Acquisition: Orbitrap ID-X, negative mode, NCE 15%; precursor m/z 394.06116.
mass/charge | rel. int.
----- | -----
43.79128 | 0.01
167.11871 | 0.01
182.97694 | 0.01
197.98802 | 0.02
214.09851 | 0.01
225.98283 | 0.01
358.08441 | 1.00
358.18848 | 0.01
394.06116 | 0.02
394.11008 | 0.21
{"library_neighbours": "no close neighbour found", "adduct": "[M+Cl]-", "candidate_formulas": "C15H16F3N3O2S (+0.6 ppm), C14H27Cl2NOS2 (+1.8 ppm), C12H17F4N3O3S (-2.6 ppm), C18H10FN7O (-3.7 ppm); 57 CHNOPSFCl formulas within 5 ppm", "formula": "C15H16F3N3O2S", "fragments": "358.08441 C15H15F3N3O2S-"}
